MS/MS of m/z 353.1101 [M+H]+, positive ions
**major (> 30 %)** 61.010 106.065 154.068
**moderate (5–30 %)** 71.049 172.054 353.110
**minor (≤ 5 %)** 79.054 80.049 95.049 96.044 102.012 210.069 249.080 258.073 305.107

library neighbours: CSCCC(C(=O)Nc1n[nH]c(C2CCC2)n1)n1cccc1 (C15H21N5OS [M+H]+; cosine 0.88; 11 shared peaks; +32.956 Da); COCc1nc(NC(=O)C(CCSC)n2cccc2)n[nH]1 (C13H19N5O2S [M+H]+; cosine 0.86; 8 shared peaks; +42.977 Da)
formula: C15H20N4O2S2
smiles: CSCCC(C(=O)Nc1nnc(C2CCCO2)s1)n1cccc1
instrument: Orbitrap ID-X
collision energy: merged NCE 20/30/60
